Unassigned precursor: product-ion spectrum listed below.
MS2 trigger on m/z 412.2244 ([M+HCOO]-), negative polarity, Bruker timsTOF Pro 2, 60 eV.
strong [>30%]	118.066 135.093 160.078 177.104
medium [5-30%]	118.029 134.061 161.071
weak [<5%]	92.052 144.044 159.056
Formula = C22H29N3O2
Smiles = CC(=O)Nc1cccc(C(C)NC(=O)NC(C)c2ccc(C(C)C)cc2)c1
Name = N-(3-{1-[({1-[4-(propan-2-yl)phenyl]ethyl}carbamoyl)amino]ethyl}phenyl)acetamide
